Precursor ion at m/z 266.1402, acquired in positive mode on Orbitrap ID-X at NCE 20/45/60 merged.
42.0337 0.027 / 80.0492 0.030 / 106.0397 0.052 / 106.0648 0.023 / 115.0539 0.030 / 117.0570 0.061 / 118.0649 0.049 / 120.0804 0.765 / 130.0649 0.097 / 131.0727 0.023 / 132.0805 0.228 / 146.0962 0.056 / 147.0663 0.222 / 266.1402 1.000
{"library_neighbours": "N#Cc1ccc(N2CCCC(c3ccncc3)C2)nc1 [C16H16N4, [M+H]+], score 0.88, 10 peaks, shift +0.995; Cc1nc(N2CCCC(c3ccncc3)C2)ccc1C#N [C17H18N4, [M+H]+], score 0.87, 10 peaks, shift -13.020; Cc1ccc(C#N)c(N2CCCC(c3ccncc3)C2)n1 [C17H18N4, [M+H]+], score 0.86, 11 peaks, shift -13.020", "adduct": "[M+H]+", "neutral_mass": "265.1327", "candidate_formulas": "C15H15N5 (+0.7 ppm), C11H20FNO5 (+1.4 ppm), C12H24FNS2 (-1.9 ppm), C7H19N7O2S (+3.1 ppm); 6 CHNOPSFCl formulas within 5 ppm", "formula": "C15H15N5", "rdbe": "11", "groups": "nitrile, pyridine, piperidine", "smiles": "C1C(c2ccncc2)CCCN1c1cncc(C#N)n1"}
